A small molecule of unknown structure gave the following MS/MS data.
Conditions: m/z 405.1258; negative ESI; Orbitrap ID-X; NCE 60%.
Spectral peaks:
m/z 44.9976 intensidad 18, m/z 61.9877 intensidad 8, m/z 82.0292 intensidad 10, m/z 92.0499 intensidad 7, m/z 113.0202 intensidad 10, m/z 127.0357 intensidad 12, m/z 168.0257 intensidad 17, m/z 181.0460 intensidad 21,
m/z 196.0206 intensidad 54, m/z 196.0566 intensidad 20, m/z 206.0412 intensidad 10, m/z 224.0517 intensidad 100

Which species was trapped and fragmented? [M+HCOO]-
exact_mass_neutral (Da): 360.1285
Proposed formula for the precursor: C20H19F2N2O5-
Top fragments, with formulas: 92.0499 C6H6N-, 82.0292 C4H4NO-
What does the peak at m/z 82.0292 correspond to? C4H4NO-
What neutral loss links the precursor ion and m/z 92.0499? C14H13F2NO5
Formula: C19H18F2N2O3
RDBE: 11
Substructure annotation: amide; lactam; methoxy; benzene ring; aryl fluoride
Identify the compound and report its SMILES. COc1ccc(N2CC(C(=O)NCc3cc(F)cc(F)c3)CC2=O)cc1
